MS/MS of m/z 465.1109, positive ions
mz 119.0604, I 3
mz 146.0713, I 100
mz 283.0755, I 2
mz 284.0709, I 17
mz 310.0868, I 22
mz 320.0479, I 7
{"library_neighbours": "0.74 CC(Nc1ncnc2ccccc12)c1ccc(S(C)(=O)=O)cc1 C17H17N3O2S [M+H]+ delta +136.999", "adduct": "[M+H]+", "formula": "C22H18Cl2N8", "fragments": "320.0479 C14H12Cl2N5+, 146.0713 C8H8N3+, 119.0604 C7H7N2+", "class": "Pyrimidines and pyrimidine derivatives", "smiles": "Cc1cnc(-c2cnc(NCCNc3ccc(C#N)cn3)nc2-c2ccc(Cl)cc2Cl)[nH]1", "instrument": "Orbitrap ID-X", "collision_energy": "NCE 45%"}
